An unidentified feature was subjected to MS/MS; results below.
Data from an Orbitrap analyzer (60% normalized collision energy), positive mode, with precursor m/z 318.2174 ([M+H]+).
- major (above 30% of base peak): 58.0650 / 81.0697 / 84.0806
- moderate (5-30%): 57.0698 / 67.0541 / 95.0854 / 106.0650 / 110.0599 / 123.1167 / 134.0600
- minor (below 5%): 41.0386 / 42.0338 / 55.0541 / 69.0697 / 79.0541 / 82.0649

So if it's [M+H]+, the molecule itself is 318.2174 - 1.0073 = 317.2101 Da.
Neutral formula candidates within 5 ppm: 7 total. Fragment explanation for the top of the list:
C18H27N3O2 -0.6 ppm, 100%
C11H27N9S -2.8 ppm, 92%
C11H24FN9O +4.2 ppm, 95%
C15H28FN3O3 -4.2 ppm, 88%
Most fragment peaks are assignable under C18H27N3O2, so it is kept (-0.6 ppm, RDBE 7).
Main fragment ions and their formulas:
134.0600 C8H8NO+, loss of C10H20N2O
123.1167 C9H15+, loss of C9H13N3O2
110.0599 C6H8NO+, loss of C12H20N2O
106.0650 C7H8N+, loss of C11H20N2O2
95.0854 C7H11+, loss of C11H17N3O2
84.0806 C5H10N+, loss of C13H18N2O2; tetrahydropyridinium (piperidine type)
81.0697 C6H9+, loss of C12H19N3O2
58.0650 C3H8N+, loss of C15H20N2O2
57.0698 C4H9+, loss of C14H19N3O2; butyl cation
Portions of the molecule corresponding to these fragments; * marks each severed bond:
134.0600 *C(=O)Nc1ccc(C)cc1
106.0650 *Nc1ccc(C)cc1
Chemical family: Organic acids and derivatives > Carboxylic acids and derivatives > Amino acids, peptides, and analogues
So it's Cc1ccc(NC(=O)C(=O)NC2CC(C)(C)NC(C)(C)C2)cc1, which fits C18H27N3O2.
